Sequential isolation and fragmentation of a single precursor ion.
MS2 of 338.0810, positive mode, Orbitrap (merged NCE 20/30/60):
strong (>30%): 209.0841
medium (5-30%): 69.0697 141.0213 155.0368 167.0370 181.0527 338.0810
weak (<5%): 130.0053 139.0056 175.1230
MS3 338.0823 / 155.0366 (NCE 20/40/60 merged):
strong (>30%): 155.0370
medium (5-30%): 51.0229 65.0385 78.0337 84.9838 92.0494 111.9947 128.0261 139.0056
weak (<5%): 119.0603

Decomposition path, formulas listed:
C16H18Cl2N3O+, minus C9H10ClNO gives C7H8ClN2+
- What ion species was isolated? [M+H]+
- Chemical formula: C16H17Cl2N3O
- Which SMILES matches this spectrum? c1(Cl)cnccc1N1CCC(COc2ccncc2Cl)CC1
